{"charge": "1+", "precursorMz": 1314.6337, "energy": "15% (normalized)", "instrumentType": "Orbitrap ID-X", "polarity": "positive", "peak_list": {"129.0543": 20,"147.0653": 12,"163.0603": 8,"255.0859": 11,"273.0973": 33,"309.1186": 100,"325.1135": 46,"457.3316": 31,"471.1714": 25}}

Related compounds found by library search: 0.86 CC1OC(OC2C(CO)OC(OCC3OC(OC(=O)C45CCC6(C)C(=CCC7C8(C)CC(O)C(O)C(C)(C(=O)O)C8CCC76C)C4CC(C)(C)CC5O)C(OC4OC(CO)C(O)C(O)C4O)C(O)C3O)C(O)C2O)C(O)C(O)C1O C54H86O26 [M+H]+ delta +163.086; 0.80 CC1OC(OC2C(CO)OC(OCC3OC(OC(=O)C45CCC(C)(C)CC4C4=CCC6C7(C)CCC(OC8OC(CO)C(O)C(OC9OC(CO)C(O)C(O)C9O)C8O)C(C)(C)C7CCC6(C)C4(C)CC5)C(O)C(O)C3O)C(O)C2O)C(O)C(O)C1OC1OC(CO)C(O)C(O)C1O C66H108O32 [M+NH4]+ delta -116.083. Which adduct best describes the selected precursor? [M+NH4]+. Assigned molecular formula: C60H96O30. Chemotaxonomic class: Terpene glycosides. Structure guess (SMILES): CC1OC(OC2C(CO)OC(OCC3OC(OC(=O)C45CCC(C)(C)CC4C4=CCC6C7(C)CC(O)C(OC8OC(CO)C(O)C(O)C8O)C(C)(C(=O)O)C7CCC6(C)C4(C)CC5)C(OC4OC(CO)C(O)C(O)C4O)C(O)C3O)C(O)C2O)C(O)C(O)C1O.
